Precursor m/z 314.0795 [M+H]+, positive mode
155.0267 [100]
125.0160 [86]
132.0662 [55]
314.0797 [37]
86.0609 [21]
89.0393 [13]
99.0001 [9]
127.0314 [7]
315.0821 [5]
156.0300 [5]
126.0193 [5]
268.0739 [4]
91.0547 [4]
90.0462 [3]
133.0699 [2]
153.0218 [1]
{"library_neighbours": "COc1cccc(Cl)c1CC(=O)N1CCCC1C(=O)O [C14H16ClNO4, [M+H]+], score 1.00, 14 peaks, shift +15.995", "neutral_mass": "313.0717", "formula": "C14H16ClNO5", "fragments": "268.0739 C13H15ClNO3+; 155.0267 C8H8ClO+; 132.0662 C5H10NO3+; 127.0314 C7H8Cl+; 125.0160 C7H6Cl+; 99.0001 C5H4Cl+; 89.0393 C7H5+; 86.0609 C4H8NO+", "diagnostic_ions": "125.0160 = chlorobenzyl, 91.0547 = benzyl/tropylium", "smiles": "COc1ccc(Cl)cc1CC(=O)N1CCOC(C(=O)O)C1", "instrument": "Bruker timsTOF Pro 2", "collision_energy": "stepped 20/40/60 eV", "ccs": "167.0"}
